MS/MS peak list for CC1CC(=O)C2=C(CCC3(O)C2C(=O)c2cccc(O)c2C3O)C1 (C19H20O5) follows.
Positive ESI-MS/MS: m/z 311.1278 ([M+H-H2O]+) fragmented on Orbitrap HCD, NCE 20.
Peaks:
minor, 0-5%:
283.1332 [C18H19O3+] 267.1378 [C18H19O2+] 265.1221 [C18H17O2+]
moderate, 5-30%:
293.1176 [C19H17O3+]
major, 30-100%:
311.1282 [C19H19O4+]
